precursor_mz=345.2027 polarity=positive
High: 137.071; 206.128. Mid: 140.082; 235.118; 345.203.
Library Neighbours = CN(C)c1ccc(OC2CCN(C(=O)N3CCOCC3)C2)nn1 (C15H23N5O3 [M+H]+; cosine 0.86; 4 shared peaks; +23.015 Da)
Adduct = [M+H]+
Candidate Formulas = C17H24N6O2 (-1.9 ppm), C12H24F4N6O (+1.9 ppm), C10H29FN8S2 (+4.0 ppm), C11H30Cl2N8 (-4.7 ppm); 20 CHNOPSFCl formulas within 5 ppm
Formula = C17H24N6O2
Fragments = 235.118 C11H15N4O2+, 206.128 C11H16N3O+, 140.082 C6H10N3O+, 137.071 C7H9N2O+
Smiles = c1(C(=O)N2CCC(Oc3ccc(N(C)C)nn3)C2)c(C)nn(C)c1C
Instrument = Orbitrap ID-X
Collision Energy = 20% (normalized)
